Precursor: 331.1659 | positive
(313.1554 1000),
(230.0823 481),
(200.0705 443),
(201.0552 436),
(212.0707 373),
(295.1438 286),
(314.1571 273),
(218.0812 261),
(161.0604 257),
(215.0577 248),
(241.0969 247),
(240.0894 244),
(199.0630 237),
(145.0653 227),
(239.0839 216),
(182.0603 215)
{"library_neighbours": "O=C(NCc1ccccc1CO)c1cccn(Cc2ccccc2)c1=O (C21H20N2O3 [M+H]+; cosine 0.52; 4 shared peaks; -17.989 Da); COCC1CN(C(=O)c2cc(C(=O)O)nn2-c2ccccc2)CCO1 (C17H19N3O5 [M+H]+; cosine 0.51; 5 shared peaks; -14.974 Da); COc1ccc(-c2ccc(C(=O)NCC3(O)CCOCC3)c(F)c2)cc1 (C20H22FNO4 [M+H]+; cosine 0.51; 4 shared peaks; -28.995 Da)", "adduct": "[M+H]+", "neutral_mass": "330.1580", "candidate_formulas": "C11H22N8O2S (-0.1 ppm), C18H22N2O4 (+2.0 ppm), C13H20F2N6O2 (-9.0 ppm); 47 CHNOPSFCl formulas within 10 ppm", "formula": "C18H22N2O4", "precursor_ion": "C18H23N2O4+", "smiles": "OC(CC)COc1cccc(Oc2ccnc(C(=O)NC)c2)c1C", "instrument": "Bruker timsTOF Pro 2", "collision_energy": "40 eV", "ccs": "179.7"}
